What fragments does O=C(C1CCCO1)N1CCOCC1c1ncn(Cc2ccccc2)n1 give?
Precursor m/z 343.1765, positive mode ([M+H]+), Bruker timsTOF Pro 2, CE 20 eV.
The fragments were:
71.0503 (rel. 2)
91.0550 (rel. 2)
142.0869 (rel. 18)
160.0877 (rel. 7)
202.0985 (rel. 4)
245.1408 (rel. 100)
315.1828 (rel. 3)
325.1667 (rel. 5)
343.1770 (rel. 66)
